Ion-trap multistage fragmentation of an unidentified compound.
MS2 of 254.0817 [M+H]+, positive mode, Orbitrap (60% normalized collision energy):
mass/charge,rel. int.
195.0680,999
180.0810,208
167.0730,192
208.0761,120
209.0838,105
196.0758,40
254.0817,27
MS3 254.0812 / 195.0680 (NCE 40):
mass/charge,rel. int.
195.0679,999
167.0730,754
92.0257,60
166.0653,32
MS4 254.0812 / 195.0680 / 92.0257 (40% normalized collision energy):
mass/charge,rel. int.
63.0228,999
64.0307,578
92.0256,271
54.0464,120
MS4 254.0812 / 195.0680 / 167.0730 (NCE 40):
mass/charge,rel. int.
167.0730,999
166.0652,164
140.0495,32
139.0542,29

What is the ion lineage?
C15H12NO3+, minus C2H3O2 gives C13H9NO+, minus CO gives C12H9N+
Question: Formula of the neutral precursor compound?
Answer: C15H11NO3
Question: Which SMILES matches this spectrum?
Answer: O=C(O)Cn1c2ccccc2c(=O)c2ccccc21
Question: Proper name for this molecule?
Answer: Cridanimod
